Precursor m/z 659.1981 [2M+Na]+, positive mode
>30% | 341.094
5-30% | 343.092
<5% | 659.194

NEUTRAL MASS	318.1038
FORMULA	C16H18N2O3S
PRECURSOR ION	C32H36N4NaO6S2+
INSTRUMENT	Bruker timsTOF Pro 2
COLLISION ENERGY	20 eV
CCS	253.3
